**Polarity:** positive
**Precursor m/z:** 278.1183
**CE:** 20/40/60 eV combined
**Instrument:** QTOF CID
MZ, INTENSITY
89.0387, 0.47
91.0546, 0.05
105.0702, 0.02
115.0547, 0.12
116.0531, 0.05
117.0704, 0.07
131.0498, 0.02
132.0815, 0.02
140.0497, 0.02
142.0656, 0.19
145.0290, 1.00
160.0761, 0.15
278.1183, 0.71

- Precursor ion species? [M+H]+
- Empirical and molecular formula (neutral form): C18H15NO2
- Enter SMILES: O=C(c1cc2ccccc2o1)N1CCc2ccccc2C1
- Identity: 2-(1-benzofuran-2-carbonyl)-1,2,3,4-tetrahydroisoquinoline
